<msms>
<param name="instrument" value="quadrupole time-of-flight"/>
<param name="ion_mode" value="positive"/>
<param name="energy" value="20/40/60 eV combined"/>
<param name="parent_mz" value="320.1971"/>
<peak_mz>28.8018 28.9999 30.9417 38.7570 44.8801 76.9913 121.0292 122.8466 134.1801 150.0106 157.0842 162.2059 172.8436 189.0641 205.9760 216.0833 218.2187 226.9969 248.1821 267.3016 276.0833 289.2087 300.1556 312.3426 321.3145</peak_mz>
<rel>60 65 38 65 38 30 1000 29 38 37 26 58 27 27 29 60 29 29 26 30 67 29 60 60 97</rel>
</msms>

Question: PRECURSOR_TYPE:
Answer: [M+H]+
Question: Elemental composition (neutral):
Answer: C17H25N3O3
Question: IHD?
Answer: 7
Question: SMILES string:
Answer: CC(C)C(C)NC(=O)N1CCN(C(=O)c2cccc(O)c2)CC1
